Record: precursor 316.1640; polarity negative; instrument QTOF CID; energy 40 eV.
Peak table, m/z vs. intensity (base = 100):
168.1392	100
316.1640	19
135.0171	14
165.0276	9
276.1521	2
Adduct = [M-H]-
Formula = C15H22F3N3O
Groups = amide, imidazole, trifluoromethyl
Smiles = CC1CCC(C)(C(=O)NCc2nc(C(F)(F)F)c[nH]2)C1(C)C
Name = (1R,3S)-1,2,2,3-tetramethyl-N-{[4-(trifluoromethyl)-1H-imidazol-2-yl]methyl}cyclopentane-1-carboxamide
